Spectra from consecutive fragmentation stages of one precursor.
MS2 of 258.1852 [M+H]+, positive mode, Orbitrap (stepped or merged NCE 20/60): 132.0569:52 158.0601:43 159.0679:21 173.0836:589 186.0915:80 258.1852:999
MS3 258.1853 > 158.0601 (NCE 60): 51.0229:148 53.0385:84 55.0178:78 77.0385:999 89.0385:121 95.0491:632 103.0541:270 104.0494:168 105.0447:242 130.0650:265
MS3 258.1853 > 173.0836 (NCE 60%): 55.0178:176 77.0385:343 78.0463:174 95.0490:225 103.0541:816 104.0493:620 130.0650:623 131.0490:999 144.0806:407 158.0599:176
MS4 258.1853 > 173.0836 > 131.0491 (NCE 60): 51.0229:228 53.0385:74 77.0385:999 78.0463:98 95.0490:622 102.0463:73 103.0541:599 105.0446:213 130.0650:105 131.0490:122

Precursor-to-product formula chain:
C17H24NO+ -(C7H16)-> C10H8NO+
C17H24NO+ -(C6H13)-> C11H11NO+ -(C2H4N)-> C9H7O+
{"formula": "C17H23NO", "class": "Organoheterocyclic compounds > Quinolines and derivatives", "smiles": "c1ccc2c(=O)cc(CCCCCCC)n(C)c2c1", "name": "Schinifoline", "main_family": "Rutaceae"}
